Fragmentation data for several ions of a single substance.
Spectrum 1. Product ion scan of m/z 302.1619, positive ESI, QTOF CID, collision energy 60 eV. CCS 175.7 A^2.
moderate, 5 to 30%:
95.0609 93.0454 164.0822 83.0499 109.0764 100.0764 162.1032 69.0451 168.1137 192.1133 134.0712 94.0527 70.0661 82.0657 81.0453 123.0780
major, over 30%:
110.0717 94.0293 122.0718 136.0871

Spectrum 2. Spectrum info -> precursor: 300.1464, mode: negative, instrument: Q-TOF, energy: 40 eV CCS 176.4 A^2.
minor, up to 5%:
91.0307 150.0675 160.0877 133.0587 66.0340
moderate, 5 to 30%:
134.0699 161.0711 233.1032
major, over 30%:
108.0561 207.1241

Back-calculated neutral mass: 301.1546 from 302.1619 as [M+H]+; 301.1537 from 300.1464 as [M-H]-.
What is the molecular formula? C15H19N5O2. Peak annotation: from the [M+H]+ precursor, 136.0871 C7H10N3+; 122.0718 C6H8N3+; 110.0717 C5H8N3+; 95.0609 C5H7N2+; 94.0293 C5H4NO+. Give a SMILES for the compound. Cc1nccc(NC2COCCC2NC(=O)c2ccc[nH]2)n1. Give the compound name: N-[(3S,4S)-3-[(2-methylpyrimidin-4-yl)amino]oxan-4-yl]-1H-pyrrole-2-carboxamide.
